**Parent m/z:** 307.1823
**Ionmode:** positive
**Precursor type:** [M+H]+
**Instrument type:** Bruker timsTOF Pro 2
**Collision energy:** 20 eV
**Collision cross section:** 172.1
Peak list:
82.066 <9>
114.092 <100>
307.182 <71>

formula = C17H23FN2O2
fragments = 114.092 C6H12NO+; 82.066 C5H8N+
name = (2S,4S)-N-{[1-(3-fluorophenyl)cyclopropyl]methyl}-4-methoxy-1-methylpyrrolidine-2-carboxamide
smiles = COC1CC(C(=O)NCC2(c3cccc(F)c3)CC2)N(C)C1
